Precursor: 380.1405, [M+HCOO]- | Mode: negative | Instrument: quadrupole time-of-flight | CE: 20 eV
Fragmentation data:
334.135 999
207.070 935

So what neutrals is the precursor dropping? CH2O2 (formic acid from the adduct) to 334.135. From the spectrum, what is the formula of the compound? C15H21N5O2S. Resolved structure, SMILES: CSc1nc2nc(C)c(CC(=O)NCC3CCCO3)c(C)n2n1.
